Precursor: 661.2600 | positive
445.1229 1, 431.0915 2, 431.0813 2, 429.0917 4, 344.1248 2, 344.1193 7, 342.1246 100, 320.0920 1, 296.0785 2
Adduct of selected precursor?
[2M+Na]+
Calculate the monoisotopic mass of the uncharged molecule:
319.1354
Which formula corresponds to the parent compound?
C16H21N3O2S
Assign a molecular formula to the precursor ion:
C32H42N6NaO4S2+
Which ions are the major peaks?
342.1246 C16H21N3NaO2S+
MS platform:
Bruker timsTOF Pro 2
Which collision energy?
20 eV
Collision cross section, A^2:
240.6
